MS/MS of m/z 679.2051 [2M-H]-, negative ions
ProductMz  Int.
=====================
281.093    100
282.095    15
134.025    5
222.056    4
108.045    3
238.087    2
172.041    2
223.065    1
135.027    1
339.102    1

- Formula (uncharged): C18H16N2O5
- What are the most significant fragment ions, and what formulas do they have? 281.093 C16H13N2O3-; 134.025 C7H4NO2-; 108.045 C6H6NO-
- SMILES: O=C(O)COc1cccc(NC(=O)CN2Cc3ccccc3C2=O)c1
- Which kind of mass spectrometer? Bruker timsTOF Pro 2
- CE: 60 eV
- Collision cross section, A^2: 246.3
